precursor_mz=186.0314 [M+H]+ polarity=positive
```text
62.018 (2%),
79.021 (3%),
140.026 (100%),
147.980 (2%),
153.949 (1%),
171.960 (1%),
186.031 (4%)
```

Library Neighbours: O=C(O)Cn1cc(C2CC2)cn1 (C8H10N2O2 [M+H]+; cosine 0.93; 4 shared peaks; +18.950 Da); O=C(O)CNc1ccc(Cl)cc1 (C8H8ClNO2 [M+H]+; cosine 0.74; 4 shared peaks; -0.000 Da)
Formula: C8H8ClNO2
Precursor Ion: C8H9ClNO2+
Neutral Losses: CH2O2 (formic acid (or H2O + CO)) to 140.026
Smiles: O=C(O)CNc1ccccc1Cl
Instrument: Orbitrap ID-X
Collision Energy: NCE 20%
